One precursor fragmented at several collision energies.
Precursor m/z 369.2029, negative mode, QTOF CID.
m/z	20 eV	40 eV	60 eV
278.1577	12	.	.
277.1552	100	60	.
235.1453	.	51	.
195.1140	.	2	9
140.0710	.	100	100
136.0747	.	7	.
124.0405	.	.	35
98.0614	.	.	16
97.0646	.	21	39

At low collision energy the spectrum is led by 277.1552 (C15H21N2O3-); at high energy, 140.0710 (C7H10NO2-) takes over.
ADDUCT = [M+HCOO]-
FRAGMENTS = 277.1552 C15H21N2O3-; 235.1453 C13H19N2O2-; 140.0710 C7H10NO2-; 124.0405 C6H6NO2-; 98.0614 C5H8NO-; 97.0646 C6H9O-
FORMULA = C17H28N2O4
SMILES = CCOC(=O)CC(C)(C)CC(=O)NC1CCC(=O)NC1C1CC1
